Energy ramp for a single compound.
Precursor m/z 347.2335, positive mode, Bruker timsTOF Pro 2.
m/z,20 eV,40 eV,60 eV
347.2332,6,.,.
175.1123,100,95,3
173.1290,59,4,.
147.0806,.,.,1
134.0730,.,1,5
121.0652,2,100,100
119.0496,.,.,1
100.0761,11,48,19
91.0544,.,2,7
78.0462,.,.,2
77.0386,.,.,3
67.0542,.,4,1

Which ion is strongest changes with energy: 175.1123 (C12H15O+) at the low end, 121.0652 (C8H9O+) at the high end.
- Which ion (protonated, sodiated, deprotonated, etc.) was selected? [M+H]+
- Fragment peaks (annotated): 175.1123 C12H15O+, 173.1290 C8H17N2O2+, 121.0652 C8H9O+, 100.0761 C5H10NO+
- what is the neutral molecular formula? C20H30N2O3
- What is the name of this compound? N-[1-(4-methoxyphenyl)cyclopentyl]-2-methyl-3-(morpholin-4-yl)propanamide
- Give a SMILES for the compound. COc1ccc(C2(NC(=O)C(C)CN3CCOCC3)CCCC2)cc1
